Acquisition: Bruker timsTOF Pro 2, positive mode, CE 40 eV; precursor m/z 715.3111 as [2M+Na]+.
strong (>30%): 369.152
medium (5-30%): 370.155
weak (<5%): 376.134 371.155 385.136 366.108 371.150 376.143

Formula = C15H21F3N4O2
